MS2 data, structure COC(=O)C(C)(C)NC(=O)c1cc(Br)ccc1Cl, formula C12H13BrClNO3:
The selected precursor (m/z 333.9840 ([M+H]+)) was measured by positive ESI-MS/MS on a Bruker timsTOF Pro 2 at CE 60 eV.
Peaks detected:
74.0161	4
75.0228	7
108.9843	17
109.9927	29
152.9356	5
154.9318	18
188.9110	61
190.9083	100
193.9128	3
216.9081	26
216.9166	4
218.9054	33
